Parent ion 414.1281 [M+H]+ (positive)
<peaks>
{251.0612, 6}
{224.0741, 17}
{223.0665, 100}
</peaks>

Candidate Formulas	C21H20FN3O3S (-0.3 ppm), C12H26ClF2N3O6S (+2.3 ppm), C11H26F2N3O7PS (+2.7 ppm), C16H29ClNO5PS (+3.8 ppm); 89 CHNOPSFCl formulas within 5 ppm
Formula	C21H20FN3O3S
Precursor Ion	C21H21FN3O3S+
Fragments	251.0612 C15H8FN2O+, 223.0665 C14H8FN2+
Groups	ester; amide; methoxy; thioether; benzene ring; pyridine; aryl fluoride
Smiles	COC(=O)C(CCSC)NC(=O)c1cc(-c2ccccn2)nc2cc(F)ccc12
Instrument	Orbitrap ID-X
Collision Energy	60% (normalized)
